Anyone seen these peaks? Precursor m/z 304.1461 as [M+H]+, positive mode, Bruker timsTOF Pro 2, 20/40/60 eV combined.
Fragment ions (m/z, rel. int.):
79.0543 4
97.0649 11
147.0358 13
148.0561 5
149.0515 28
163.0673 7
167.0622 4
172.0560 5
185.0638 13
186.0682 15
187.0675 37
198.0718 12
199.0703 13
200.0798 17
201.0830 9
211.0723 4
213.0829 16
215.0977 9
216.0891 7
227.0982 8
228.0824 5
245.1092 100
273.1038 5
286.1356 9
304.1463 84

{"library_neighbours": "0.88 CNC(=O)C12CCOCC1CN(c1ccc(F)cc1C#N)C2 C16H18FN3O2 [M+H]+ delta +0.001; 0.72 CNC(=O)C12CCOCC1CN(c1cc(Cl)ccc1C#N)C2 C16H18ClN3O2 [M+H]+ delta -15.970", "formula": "C16H18FN3O2", "fragments": "245.1092 C14H14FN2O+; 187.0675 C11H8FN2+; 149.0515 C8H6FN2+", "smiles": "CNC(=O)C12CCOCC1CN(c1cccc(F)c1C#N)C2"}
